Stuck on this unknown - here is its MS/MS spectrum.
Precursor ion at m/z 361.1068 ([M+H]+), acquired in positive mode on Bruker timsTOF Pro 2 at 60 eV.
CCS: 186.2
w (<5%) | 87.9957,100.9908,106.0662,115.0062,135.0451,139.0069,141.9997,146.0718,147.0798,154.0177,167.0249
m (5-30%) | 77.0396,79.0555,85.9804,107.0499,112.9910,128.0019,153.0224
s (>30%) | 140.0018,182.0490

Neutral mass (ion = [M+H]+): 361.1068 - 1.0073 = 360.0995 Da.
Taking C17H17ClN4O3 from the 120 candidates at 10 ppm (+1.7 ppm error, RDBE 11).
The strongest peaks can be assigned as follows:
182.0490 C8H9ClN3+, loss of C9H9NO3
153.0224 C7H6ClN2+, loss of C10H12N2O3
140.0018 C5H3ClN3+, loss of C12H15NO3
128.0019 C4H3ClN3+, loss of C13H15NO3
112.9910 C4H2ClN2+, loss of C13H16N2O3
107.0499 C7H7O+, loss of C10H11ClN4O2
79.0555 C6H7+, loss of C11H11ClN4O3
77.0396 C6H5+, loss of C11H13ClN4O3; phenyl
Annotated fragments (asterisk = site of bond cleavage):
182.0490 *c1nc(N2CCCC2)ncc1Cl
112.9910 *c1ncc(Cl)c(*)n1
79.0555 *c1ccccc1
77.0396 *c1ccccc1
The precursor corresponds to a C17H17ClN4O3 species with structure O=C(NC(C(=O)O)c1ccccc1)c1nc(N2CCCC2)ncc1Cl.
